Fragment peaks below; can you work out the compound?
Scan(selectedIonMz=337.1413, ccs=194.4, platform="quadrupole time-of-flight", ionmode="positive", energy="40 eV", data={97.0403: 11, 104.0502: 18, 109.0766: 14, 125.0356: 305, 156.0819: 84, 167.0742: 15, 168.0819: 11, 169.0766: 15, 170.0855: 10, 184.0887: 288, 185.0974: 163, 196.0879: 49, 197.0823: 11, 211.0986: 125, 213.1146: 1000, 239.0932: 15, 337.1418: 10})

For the [M+H]+ case the neutral comes to 337.1413 - 1.0073 = 336.1340 Da.
Mass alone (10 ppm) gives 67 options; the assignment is C17H16N6O2, error +1.6 ppm, RDBE 13.
Reading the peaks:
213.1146 C12H13N4+, loss of C5H4N2O2
211.0986 C12H11N4+, loss of C5H6N2O2
196.0879 C12H10N3+, loss of C5H7N3O2
184.0887 C11H10N3+, loss of C6H7N3O2
125.0356 C5H5N2O2+, loss of C12H12N4
Structural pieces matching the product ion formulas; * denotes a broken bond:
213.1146 *N1CCc2nnc(-c3ccncc3)cc2C1
211.0986 *N1CCc2nnc(-c3ccncc3)cc2C1
196.0879 *CCc1nnc(-c2ccncc2)cc1C*
125.0356 *C(=O)c1cn(C)c(=O)[nH]1
Output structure Cn1cc(C(=O)N2CCc3nnc(-c4ccncc4)cc3C2)[nH]c1=O, formula C17H16N6O2.
Isomeric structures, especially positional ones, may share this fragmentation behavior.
